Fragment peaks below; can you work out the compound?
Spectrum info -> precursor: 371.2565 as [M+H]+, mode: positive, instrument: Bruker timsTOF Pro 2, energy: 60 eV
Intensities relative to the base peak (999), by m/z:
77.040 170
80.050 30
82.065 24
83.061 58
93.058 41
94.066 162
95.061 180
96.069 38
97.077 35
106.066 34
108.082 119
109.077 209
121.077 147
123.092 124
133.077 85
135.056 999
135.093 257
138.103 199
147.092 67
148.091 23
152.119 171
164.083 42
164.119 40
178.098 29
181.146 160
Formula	C20H30N6O
Smiles	C(C)(C)(C)n1nc(C(=O)NCC2CNCC2c2cncn2C)cc1C1CC1
